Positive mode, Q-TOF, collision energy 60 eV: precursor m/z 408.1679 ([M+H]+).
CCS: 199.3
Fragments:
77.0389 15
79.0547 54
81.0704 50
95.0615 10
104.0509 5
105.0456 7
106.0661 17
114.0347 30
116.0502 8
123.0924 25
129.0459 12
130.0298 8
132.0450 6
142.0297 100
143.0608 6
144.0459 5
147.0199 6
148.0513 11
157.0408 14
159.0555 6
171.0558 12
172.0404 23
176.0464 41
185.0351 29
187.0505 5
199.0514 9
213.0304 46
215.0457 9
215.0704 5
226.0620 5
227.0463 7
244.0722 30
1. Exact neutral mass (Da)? 407.1594
2. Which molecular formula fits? C21H21N5O4
3. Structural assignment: Cc1nc(C2(NC(=O)c3cc(-c4ccco4)nc4onc(C)c34)CCCCC2)no1
